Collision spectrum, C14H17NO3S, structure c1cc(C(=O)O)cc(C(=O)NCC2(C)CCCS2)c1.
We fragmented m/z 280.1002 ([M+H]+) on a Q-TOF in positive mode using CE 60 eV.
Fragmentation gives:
- + (0-5%): 93.034 [C6H5O+] 86.019 [C4H6S+] 85.012 [C4H5S+] 75.024 [C6H3+] 69.070 [C5H9+]
- ++ (5-30%): 149.023 [C8H5O3+] 121.029 [C7H5O2+] 113.042 [C6H9S+] 87.027 [C4H7S+] 77.040 [C6H5+] 73.012 [C3H5S+] 65.039 [C5H5+]
- +++ (30-100%): 115.058 [C6H11S+] 81.071 [C6H9+] 79.055 [C6H7+]
Collision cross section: 166.6
